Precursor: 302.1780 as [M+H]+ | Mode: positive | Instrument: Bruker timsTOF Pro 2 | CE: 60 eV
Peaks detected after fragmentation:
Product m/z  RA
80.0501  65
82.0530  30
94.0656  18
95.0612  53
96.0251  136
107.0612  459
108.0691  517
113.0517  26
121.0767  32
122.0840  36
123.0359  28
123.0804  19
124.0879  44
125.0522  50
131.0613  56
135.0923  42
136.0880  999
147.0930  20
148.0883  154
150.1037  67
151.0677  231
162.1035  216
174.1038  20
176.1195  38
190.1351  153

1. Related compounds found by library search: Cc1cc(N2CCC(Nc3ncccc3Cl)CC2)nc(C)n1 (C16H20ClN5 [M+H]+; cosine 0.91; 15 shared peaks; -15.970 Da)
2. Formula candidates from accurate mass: C16H20FN5 (+1.5 ppm), C15H24FNO4 (+5.9 ppm), C10H25ClFN5O2 (+8.8 ppm); 16 CHNOPSFCl formulas within 10 ppm
3. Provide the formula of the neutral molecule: C16H20FN5
4. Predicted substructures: pyridine; piperidine; pyrimidine; aryl fluoride
5. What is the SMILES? Cc1nc(C)cc(N2CCC(Nc3ncccc3F)CC2)n1
